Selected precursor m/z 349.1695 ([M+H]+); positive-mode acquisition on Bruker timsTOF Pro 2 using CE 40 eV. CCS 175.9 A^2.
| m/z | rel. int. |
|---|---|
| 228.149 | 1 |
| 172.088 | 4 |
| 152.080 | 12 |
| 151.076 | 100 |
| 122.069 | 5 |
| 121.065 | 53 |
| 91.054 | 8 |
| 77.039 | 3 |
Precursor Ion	C17H25N4O2S+
Formula	C17H24N4O2S
Rdbe	8
Smiles	COc1ccc(CN2CCCN(c3nc(C)ns3)CC2)c(OC)c1
